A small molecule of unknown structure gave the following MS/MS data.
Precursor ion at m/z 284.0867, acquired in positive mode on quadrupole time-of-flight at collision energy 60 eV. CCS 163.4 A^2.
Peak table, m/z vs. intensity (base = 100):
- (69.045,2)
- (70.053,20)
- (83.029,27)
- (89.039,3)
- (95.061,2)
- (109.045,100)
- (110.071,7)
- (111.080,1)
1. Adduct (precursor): [M+H]+
2. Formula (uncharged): C12H14FN3O2S
3. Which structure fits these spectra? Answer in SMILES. Cc1n[nH]c(C)c1NS(=O)(=O)Cc1ccc(F)cc1
4. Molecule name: N-(3,5-dimethyl-1H-pyrazol-4-yl)-1-(4-fluorophenyl)methanesulfonamide
